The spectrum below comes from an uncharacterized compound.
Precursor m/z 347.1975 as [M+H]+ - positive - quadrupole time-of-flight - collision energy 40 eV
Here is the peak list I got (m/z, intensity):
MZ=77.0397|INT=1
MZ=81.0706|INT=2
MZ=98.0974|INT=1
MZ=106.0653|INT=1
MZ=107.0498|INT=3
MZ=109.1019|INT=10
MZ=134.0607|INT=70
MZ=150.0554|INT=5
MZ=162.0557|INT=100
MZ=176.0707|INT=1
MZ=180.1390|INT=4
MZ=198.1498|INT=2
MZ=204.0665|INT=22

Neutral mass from [M+H]+: 347.1975 - 1.0073 = 346.1902 Da.
Formula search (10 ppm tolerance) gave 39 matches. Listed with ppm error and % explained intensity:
C12H26N8O2S +0.8 ppm, 55%
C19H26N2O4 +2.8 ppm, 100%
C17H28F2N2OS +3.4 ppm, 52%
C10H25F3N8S +7.9 ppm, 54%
C16H28ClFN4O -9.7 ppm, 57%
Looks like C19H26N2O4 is the answer: fragments fit, +2.8 ppm, RDBE 8.
Interpretation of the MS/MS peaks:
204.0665 C11H10NO3+, loss of C8H17NO
162.0557 C9H8NO2+, loss of C10H19NO2
150.0554 C8H8NO2+, loss of C11H19NO2
134.0607 C8H8NO+, loss of C11H19NO3
109.1019 C8H13+, loss of C11H14N2O4
Each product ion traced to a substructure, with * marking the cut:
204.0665 *C(=O)CCN1C(=O)COc2ccccc21
162.0557 *CN1C(=O)COc2ccccc21
150.0554 *N1C(=O)COc2ccccc21
Conclusion: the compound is C(CC(=O)NC1CCOC(C(C)C)C1)N1C(=O)COc2ccccc21, formula C19H26N2O4.
